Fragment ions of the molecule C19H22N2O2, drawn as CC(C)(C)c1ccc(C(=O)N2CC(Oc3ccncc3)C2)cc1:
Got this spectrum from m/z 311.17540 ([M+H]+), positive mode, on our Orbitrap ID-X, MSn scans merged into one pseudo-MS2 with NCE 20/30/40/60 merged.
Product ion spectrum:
186.12774	24
161.09604	100
146.07258	13
118.07765	20
117.06986	23
115.05417	14
105.06979	38
91.05417	19
